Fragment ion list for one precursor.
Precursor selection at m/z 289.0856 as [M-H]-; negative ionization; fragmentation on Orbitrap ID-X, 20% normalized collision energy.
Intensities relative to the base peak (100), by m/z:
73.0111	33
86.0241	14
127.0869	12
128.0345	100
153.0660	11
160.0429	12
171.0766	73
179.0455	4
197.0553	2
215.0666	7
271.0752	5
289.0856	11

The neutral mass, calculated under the [M-H]- assumption, is 289.0856 + 1.0073 = 290.0929 Da.
A 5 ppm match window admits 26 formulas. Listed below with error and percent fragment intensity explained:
C9H20F2N2O2S2 -1.9 ppm, 93%
C11H18N2O5S -2.6 ppm, 100%
C7H14F4N6S -2.8 ppm, 84%
C9H12F2N6O3 -3.5 ppm, 85%
Top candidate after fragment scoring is C11H18N2O5S at -2.6 ppm with RDBE 4.
What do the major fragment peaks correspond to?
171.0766 C7H11N2O3-, loss of C4H6O2S
160.0429 C6H10NO2S-, loss of pyroglutamic acid (C5H7NO3)
128.0345 C5H6NO3-, loss of C6H11NO2S
86.0241 C3H4NO2-, loss of C8H13NO3S
73.0111 C3H5S-, loss of C8H12N2O5
Conclusion: gamma-Glutamyl-S-allylcysteine, C11H18N2O5S, C=CCSCC(NC(=O)CCC(N)C(=O)O)C(=O)O.
Biosynthetic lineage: Amino acids and Peptides; Small peptides
